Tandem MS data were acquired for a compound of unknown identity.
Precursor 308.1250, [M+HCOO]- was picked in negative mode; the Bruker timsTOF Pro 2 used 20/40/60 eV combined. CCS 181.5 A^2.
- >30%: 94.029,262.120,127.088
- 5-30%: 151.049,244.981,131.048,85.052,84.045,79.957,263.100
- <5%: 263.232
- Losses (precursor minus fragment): CH2O2 (formic acid from the adduct) to 262.120
- What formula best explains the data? C13H17N3O3
- Best-matching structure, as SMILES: CC1CN(C(=O)COc2cccnc2)CC1C(N)=O
